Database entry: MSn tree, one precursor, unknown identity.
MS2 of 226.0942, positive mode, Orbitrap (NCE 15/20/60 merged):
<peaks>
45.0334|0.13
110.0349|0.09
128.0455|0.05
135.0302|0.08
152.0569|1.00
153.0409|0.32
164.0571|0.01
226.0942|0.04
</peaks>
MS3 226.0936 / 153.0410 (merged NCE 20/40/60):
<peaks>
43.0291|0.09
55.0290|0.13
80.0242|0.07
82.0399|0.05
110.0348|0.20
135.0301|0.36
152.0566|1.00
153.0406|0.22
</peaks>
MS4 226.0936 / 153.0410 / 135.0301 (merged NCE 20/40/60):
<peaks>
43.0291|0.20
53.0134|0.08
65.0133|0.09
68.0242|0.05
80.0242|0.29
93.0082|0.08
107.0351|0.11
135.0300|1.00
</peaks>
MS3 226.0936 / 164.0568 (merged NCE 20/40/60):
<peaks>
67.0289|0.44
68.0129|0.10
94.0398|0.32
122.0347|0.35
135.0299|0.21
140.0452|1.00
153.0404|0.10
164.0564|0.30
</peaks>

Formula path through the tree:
C8H12N5O3+, minus C2H6O2 gives C6H6N5O+
adduct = [M+H]+
formula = C8H11N5O3
class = Purines and purine derivatives
name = acyclovir
smiles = Nc1nc(=O)c2ncn(COCCO)c2[nH]1
